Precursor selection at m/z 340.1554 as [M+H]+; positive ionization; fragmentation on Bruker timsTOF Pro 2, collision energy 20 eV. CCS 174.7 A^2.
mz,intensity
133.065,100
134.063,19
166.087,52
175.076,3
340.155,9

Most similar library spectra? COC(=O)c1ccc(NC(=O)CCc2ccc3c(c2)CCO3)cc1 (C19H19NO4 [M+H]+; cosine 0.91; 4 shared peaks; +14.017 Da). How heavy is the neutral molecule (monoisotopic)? 339.1471. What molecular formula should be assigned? C20H21NO4. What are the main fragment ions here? 166.087 C9H12NO2+, 133.065 C9H9O+. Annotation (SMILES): COC(=O)c1ccccc1N(C)C(=O)CC1OCCc2ccccc21. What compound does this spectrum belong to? methyl 2-[2-(3,4-dihydro-1H-2-benzopyran-1-yl)-N-methylacetamido]benzoate.
